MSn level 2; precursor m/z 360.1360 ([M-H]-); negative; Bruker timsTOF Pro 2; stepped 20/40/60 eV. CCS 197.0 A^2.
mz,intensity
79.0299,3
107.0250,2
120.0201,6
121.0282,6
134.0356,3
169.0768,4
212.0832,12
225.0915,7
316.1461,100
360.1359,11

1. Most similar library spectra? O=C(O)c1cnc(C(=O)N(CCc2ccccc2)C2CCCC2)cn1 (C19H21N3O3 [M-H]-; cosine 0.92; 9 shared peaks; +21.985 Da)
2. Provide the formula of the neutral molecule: C21H19N3O3
3. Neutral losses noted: CO2 (carbon dioxide) to 316.1461
4. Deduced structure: O=C(O)c1cnc(C(=O)N(CCc2ccccc2)Cc2ccccc2)cn1
